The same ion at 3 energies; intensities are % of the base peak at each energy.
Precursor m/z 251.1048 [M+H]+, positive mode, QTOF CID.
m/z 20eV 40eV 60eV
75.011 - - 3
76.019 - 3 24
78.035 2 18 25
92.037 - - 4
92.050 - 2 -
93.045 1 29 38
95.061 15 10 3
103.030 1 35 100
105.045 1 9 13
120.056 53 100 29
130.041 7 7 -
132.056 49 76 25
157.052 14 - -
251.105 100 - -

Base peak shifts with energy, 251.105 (C13H11N6+) first, then 103.030 (C6H3N2+) at the top of the ramp.
Fragments	132.056 C7H6N3+, 120.056 C6H6N3+, 105.045 C6H5N2+, 103.030 C6H3N2+, 95.061 C5H7N2+, 93.045 C5H5N2+, 78.035 C5H4N+, 76.019 C5H2N+
Formula	C13H10N6
Smiles	c1(CNc2ccc(C#N)cn2)nnc2ccccn12
